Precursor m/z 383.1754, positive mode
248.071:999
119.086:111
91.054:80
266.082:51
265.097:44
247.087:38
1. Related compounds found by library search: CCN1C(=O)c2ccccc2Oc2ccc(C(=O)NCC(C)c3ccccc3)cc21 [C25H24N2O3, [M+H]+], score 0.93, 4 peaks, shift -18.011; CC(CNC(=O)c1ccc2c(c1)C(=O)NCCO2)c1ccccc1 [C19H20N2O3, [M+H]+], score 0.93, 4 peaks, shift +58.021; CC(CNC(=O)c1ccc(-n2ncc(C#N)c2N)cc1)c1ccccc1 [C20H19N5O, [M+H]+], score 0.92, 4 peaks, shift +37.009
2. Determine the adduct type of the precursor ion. [M+H]+
3. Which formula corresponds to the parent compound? C25H22N2O2
4. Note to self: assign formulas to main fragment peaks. 248.071 C16H10NO2+, 119.086 C9H11+, 91.054 C7H7+
5. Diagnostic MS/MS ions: 91.054 = benzyl/tropylium
6. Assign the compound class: Organoheterocyclic compounds / Quinolines and derivatives
7. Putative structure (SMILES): CCC(NC(=O)c1c(O)c(-c2ccccc2)nc2ccccc12)c1ccccc1
8. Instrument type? Orbitrap ID-X
9. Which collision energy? NCE 30%
